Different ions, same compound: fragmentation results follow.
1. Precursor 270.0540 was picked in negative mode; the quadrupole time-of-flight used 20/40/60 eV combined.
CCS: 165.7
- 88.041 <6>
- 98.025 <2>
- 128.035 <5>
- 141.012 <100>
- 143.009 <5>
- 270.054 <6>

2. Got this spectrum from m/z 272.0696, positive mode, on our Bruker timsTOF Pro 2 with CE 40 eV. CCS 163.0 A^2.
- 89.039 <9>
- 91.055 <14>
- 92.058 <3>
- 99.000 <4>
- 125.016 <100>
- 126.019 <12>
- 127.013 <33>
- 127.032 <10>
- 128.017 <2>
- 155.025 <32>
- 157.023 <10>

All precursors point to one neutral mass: 271.0613 from 270.0540 as [M-H]-, 271.0623 from 272.0696 as [M+H]+.
{"formula": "C12H14ClNO4", "fragments": "from the [M-H]- precursor, 141.012 C7H6ClO-, 128.035 C5H6NO3-, 88.041 C3H6NO2-", "smiles": "c1(C)c(Cl)cccc1OCC(=O)NC(C)C(=O)O"}
